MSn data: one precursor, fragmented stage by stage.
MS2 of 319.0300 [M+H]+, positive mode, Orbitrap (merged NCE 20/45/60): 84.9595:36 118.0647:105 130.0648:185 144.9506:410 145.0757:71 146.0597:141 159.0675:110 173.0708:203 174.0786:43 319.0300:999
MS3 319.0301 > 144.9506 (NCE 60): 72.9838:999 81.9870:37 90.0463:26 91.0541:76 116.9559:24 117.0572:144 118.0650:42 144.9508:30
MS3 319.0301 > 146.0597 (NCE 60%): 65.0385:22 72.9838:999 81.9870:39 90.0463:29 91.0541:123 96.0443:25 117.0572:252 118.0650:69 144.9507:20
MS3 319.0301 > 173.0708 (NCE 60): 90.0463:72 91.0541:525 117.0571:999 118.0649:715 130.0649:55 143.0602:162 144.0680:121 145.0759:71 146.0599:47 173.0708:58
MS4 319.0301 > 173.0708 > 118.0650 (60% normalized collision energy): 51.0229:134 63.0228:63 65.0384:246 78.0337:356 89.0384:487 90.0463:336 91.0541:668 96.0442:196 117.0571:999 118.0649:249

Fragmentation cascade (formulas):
C15H12ClN2O2S+ -(C10H10N2O)-> C5H2ClOS+
C15H12ClN2O2S+ -(C6H4ClNOS)-> C9H8NO+
C15H12ClN2O2S+ -(C5H3ClOS)-> C10H9N2O+ -(C2HNO)-> C8H8N+
formula: C15H11ClN2O2S
smiles: O=C(NCc1ccnc(-c2ccco2)c1)c1ccc(Cl)s1
